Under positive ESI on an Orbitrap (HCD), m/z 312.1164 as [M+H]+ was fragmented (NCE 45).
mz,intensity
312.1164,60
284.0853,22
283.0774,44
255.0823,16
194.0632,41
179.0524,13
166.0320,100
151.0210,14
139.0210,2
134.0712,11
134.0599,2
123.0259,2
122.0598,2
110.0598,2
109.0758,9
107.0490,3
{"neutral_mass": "311.1092", "neutral_losses": "C2H4 (ethylene) to 284.0853", "formula": "C17H17N3OS", "smiles": "CCOc1ccc(-c2csc(Nc3cc(C)ccn3)n2)cc1"}
